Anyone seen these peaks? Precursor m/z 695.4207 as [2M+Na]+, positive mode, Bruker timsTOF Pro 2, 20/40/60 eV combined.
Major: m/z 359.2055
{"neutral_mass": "336.2161", "formula": "C17H28N4O3", "rdbe": "6"}
